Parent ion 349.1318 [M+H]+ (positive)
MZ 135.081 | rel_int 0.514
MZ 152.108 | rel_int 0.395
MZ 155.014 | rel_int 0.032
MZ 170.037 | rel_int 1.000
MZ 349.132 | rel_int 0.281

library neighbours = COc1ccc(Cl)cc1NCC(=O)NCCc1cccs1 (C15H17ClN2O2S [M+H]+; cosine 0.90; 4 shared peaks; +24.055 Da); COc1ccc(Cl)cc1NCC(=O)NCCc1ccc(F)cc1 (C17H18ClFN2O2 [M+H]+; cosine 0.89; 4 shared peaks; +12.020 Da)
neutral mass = 348.1241
candidate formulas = C18H21ClN2O3 (+1.3 ppm), C13H22Cl2N6O (+3.8 ppm), C15H21FO8 (+7.1 ppm), C14H27Cl2FO4 (-7.2 ppm), C10H22ClFN4O6 (+9.6 ppm); 87 CHNOPSFCl formulas within 10 ppm
formula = C18H21ClN2O3
fragments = 170.037 C8H9ClNO+, 152.108 C9H14NO+, 135.081 C9H11O+
smiles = COc1ccc(CCNC(=O)CNc2cc(Cl)ccc2OC)cc1
instrument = Bruker timsTOF Pro 2
collision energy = 20 eV
ccs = 177.6
